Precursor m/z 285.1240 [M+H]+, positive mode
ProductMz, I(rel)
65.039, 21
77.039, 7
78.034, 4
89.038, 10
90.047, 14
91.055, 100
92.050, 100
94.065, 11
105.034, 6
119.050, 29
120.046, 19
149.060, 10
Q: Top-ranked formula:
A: C16H16N2O3
Q: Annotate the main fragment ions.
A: 119.050 C8H7O+, 92.050 C6H6N+, 91.055 C7H7+
Q: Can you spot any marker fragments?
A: 105.034 = benzoyl, 91.055 = benzyl/tropylium, 77.039 = phenyl
Q: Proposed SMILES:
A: COC(=O)c1cccc(CNC(=O)c2cccnc2C)c1
Q: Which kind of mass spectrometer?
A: Bruker timsTOF Pro 2
Q: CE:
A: 60 eV
Q: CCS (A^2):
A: 166.4
